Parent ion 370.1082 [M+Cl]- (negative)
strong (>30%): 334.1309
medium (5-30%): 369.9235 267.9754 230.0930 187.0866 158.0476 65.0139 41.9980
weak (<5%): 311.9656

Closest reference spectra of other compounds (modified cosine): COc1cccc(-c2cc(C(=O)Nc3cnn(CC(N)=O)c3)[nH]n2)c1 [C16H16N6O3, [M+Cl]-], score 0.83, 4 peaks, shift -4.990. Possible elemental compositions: C13H20F3N5S (-1.1 ppm), C18H17N5O2 (+1.7 ppm), C14H26Cl2F3N (-1.9 ppm), C14H22FNO7 (+2.3 ppm), C16H22N3O3P (-3.2 ppm); 26 CHNOPSFCl formulas within 5 ppm. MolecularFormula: C18H17N5O2. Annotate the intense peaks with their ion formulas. 334.1309 C18H16N5O2-, 230.0930 C12H12N3O2-, 65.0139 C3HN2-, 41.9980 CNO-. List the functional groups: amide; benzene ring; pyridine; pyrazole. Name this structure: 3-(3-ethoxyphenyl)-N'-(3-pyridinylmethylene)-1H-pyrazole-5-carbohydrazide. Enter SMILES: CCOc1cccc(-c2cc(C(=O)NN=Cc3cccnc3)[nH]n2)c1. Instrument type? Orbitrap ID-X. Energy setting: NCE 15/20/60 merged.
